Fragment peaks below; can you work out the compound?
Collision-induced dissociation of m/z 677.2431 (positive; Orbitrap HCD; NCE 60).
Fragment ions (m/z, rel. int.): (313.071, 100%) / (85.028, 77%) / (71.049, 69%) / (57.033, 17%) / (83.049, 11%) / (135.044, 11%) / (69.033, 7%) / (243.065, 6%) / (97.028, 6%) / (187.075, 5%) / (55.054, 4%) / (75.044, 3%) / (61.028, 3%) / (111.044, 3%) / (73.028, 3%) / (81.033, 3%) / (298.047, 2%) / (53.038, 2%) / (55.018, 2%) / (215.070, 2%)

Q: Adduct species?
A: [M+H]+
Q: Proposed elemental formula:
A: C33H40O15
Q: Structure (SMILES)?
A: COc1ccc(-c2oc3c(CC=C(C)C)c(O)cc(O)c3c(=O)c2OC2OC(C)C(O)C(O)C2OC2OC(CO)C(O)C(O)C2O)cc1
Q: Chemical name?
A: Sagittatoside A
Q: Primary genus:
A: Epimedium
